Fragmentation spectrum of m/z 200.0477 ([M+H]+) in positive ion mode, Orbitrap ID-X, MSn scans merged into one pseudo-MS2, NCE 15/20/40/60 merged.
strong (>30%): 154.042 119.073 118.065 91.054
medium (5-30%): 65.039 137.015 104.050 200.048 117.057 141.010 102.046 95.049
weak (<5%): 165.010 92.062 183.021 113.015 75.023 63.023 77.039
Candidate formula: C9H10ClNO2. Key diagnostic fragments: 91.054 = benzyl/tropylium. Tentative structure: NC(Cc1ccc(Cl)cc1)C(=O)O. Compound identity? Fenclonine.
